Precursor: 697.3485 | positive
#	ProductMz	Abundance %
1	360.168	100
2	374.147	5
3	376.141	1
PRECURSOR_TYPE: [2M+Na]+. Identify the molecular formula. C20H23N3O2. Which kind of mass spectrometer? Bruker timsTOF Pro 2. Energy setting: 40 eV. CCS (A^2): 257.6.
